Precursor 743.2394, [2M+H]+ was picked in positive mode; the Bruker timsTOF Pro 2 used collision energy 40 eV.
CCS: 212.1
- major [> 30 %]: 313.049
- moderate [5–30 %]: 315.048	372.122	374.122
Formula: C18H18ClN5O2
Fragments: 313.049 C15H10ClN4O2+
Smiles: CCCNC(=O)c1ccc(NC(=O)c2cnc3cnn(C)c3c2)cc1Cl
